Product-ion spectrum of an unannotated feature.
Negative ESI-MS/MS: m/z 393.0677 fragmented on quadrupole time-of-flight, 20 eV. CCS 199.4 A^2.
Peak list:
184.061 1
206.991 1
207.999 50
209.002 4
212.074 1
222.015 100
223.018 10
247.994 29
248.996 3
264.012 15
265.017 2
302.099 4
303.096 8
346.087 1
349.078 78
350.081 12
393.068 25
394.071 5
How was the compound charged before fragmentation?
[M-H]-
Based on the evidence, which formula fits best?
C18H19ClN2O4S
Q: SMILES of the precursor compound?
c1(-c2nc(C)c(C(=O)N(CC(=O)O)C3CCOCC3)s2)cccc(Cl)c1
